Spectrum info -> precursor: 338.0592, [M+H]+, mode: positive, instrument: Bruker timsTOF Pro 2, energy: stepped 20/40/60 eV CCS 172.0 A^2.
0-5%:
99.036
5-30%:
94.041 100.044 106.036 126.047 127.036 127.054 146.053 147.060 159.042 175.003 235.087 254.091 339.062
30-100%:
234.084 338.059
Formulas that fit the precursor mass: C9H15N5O5S2 (+1.4 ppm), C17H8F5NO (-2.0 ppm), C12H11F4N3O2S (+3.3 ppm), C7H12ClF4N7S (+5.8 ppm); 99 CHNOPSFCl formulas within 10 ppm. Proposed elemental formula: C12H11F4N3O2S. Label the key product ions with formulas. 146.053 C5H6F2N3+, 126.047 C5H5FN3+. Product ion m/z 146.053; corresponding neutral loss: C7H6F2O2S. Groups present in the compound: sulfonamide, benzene ring, pyrazole, aryl fluoride. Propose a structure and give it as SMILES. Cc1cc(F)c(S(=O)(=O)Nc2cn(C)nc2C(F)F)cc1F.
